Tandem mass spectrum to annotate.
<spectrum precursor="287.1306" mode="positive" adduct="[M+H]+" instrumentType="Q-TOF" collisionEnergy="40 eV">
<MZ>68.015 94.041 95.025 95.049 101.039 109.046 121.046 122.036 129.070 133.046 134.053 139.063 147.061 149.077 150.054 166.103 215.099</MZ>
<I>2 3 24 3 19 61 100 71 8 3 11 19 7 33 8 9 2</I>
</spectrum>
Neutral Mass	286.1230
Precursor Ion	C15H16FN4O+
Fragments	149.077 C10H10F+; 139.063 C5H7N4O+; 122.036 C5H4N3O+; 121.046 C8H6F+; 109.046 C7H6F+
Diagnostic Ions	109.046 = fluorobenzyl
Formula	C15H15FN4O
Rdbe	10
Groups	amide; aniline nitrogen; benzene ring; pyrimidine; aryl fluoride
Smiles	c1(C(=O)NCC2(c3ccc(F)cc3)CC2)cncnc1N
